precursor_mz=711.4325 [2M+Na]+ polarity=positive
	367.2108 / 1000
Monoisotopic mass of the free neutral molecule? 344.2212. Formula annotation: C19H28N4O2. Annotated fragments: 367.2108 C19H28N4NaO2+. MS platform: Bruker timsTOF Pro 2. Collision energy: stepped 20/40/60 eV. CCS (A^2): 277.7.
